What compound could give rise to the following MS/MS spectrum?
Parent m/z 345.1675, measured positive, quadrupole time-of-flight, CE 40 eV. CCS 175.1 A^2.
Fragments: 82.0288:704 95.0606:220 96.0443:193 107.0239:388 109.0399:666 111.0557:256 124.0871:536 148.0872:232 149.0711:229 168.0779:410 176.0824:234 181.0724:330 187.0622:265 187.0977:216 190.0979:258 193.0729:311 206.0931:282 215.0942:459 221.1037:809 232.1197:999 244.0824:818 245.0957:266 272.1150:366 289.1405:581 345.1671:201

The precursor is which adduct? [M+H]+
From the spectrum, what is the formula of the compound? C16H20N6O3
Which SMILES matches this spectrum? CCc1nc(C2CCCN(c3c(C#N)c(=O)n(C)c(=O)n3C)C2)no1
